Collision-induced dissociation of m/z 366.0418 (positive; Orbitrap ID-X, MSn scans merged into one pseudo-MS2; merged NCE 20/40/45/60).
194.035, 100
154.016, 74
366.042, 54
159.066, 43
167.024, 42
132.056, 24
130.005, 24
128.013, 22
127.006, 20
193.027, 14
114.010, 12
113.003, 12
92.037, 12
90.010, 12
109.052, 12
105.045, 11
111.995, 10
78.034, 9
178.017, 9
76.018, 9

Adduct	[M+H]+
Neutral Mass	365.0349
Formula	C14H12ClN5O3S
Smiles	COc1cncc(S(=O)(=O)Nc2ccn(-c3ncccc3Cl)n2)c1
